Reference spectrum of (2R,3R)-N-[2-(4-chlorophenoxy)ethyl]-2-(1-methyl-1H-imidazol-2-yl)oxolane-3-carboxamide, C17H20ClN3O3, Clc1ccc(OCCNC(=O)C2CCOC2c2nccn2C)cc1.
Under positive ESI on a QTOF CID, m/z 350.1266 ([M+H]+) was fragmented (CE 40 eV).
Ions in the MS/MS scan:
- +++ above 30% of base peak: 123.0919 135.0920 153.1026 179.0819
- ++ 5-30%: 83.0610 107.0606 109.0400 111.0556 120.0683 121.0759 122.0843 133.0763 151.0873 155.0265 161.0714
- + below 5%: 97.0287
CCS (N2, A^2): 176.4
